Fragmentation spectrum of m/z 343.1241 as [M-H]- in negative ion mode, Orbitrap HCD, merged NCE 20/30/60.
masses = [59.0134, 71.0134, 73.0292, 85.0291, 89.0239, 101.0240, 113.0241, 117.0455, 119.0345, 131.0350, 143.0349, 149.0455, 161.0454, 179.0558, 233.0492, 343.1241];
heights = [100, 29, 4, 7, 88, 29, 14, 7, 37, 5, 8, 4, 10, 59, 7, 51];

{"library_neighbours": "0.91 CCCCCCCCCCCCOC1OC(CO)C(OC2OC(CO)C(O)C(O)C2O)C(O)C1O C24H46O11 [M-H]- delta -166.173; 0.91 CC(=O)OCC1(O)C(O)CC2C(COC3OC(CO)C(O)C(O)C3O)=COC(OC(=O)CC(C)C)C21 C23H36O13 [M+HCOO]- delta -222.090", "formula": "C17H20N4O2S", "precursor_ion": "C17H19N4O2S-", "fragments": "233.0492 C10H9N4OS-", "groups": "amide; aniline nitrogen; benzene ring; thiazole", "smiles": "NC(=O)c1nc(Nc2ccccc2)sc1NC(=O)C1CCCCC1"}
